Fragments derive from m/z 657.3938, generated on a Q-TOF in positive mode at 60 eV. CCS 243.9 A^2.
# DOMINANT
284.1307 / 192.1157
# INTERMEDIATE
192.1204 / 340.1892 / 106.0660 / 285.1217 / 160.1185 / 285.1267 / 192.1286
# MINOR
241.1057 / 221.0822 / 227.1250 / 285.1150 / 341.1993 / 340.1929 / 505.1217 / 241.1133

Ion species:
[2M+Na]+
Monoisotopic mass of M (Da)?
317.2016
What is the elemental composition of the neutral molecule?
C17H24FN5
Any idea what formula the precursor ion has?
C34H48F2N10Na+
For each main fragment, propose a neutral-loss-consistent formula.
340.1892 C17H24FN5Na+, 284.1307 C15H15FN5+, 221.0822 C13H9N4+, 192.1204 C7H15N5Na+, 106.0660 C7H8N+
List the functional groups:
tertiary amine, benzene ring, aryl fluoride
Elucidated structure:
CC(C)(C)n1nnnc1CN(Cc1cccc(F)c1)C1CCC1
